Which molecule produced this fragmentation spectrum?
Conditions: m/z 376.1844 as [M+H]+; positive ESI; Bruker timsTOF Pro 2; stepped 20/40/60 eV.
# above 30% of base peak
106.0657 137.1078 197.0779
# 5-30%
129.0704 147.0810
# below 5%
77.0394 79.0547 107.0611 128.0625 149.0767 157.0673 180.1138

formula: C20H23F2N3O2
smiles: Cc1ccc(CN(C)C(=O)NC2CCCc3cc(OC(F)F)ccc32)nc1
